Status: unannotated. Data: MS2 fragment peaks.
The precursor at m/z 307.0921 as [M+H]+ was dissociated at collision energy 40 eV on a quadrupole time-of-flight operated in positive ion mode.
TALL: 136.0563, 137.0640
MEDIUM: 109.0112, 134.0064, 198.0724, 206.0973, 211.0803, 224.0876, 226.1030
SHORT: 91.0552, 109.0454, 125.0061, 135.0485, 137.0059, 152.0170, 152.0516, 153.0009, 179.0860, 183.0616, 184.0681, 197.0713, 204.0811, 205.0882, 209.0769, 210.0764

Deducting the [M+H]+ adduct from the precursor gives 307.0921 - 1.0073 = 306.0848 Da.
Formula: C15H15FN2O2S, +3.3 ppm, RDBE 9 (one of 63 candidates at 10 ppm).
Candidate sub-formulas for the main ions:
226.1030 C15H13FN+, loss of H3NO2S
224.0876 C15H11FN+, loss of H5NO2S
198.0724 C13H9FN+, loss of C2H7NO2S
136.0563 C8H7FN+, loss of C7H9NO2S
134.0064 C7H4NS+, loss of C8H12FNO2
Observed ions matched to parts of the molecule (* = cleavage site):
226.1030 *c1ccccc1CN1CCc2c(F)cccc21
224.0876 *c1ccccc1CN1CCc2c(F)cccc21
136.0563 *N1CCc2c(F)cccc21
ID: NS(=O)(=O)c1ccccc1CN1CCc2c(F)cccc21  FORMULA: C15H15FN2O2S
